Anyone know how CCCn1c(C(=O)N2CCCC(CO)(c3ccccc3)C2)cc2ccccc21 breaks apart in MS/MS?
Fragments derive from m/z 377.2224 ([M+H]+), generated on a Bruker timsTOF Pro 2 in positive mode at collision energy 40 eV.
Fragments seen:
{91.0543; 170 C7H7+ | 117.0578; 92 C8H7N+ | 129.0704; 81 C10H9+ | 130.0661; 81 C9H8N+ | 144.0449; 28 C9H6NO+ | 157.0993; 29 | 158.0608; 32 C10H8NO+ | 158.0972; 143 C11H12N+ | 168.0815; 60 C12H10N+ | 186.0921; 999 C12H12NO+ | 200.1078; 68 C13H14NO+}
CCS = 192.7
